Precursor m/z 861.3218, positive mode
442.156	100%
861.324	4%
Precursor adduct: [2M+Na]+
Q: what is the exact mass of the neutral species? 419.1667
Neutral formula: C24H25N3O2S
Give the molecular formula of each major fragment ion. 442.156 C24H25N3NaO2S+
Which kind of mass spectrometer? Bruker timsTOF Pro 2
Energy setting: 20 eV
Collision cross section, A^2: 286.2
